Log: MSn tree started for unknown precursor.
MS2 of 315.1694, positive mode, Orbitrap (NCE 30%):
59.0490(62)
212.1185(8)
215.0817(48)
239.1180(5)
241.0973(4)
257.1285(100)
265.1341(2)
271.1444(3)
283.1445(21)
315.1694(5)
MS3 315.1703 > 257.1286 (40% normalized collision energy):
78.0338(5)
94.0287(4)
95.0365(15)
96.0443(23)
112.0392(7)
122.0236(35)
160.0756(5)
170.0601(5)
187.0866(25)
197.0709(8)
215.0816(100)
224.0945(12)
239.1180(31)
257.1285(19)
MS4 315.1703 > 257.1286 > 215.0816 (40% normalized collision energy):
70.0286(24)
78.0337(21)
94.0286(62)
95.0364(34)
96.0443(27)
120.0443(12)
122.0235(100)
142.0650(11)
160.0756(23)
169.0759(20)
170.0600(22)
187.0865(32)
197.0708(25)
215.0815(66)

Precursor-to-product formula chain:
C18H23N2O3+ -(C3H6O)-> C15H17N2O2+ -(C3H6)-> C12H11N2O2+
Precursor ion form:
[M+H]+
Neutral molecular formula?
C18H22N2O3
Structure, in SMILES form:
COCCOc1cc(C(=O)Nc2ccccc2C(C)C)ccn1
State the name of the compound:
N-(2-isopropylphenyl)-2-(2-methoxyethoxy)isonicotinamide
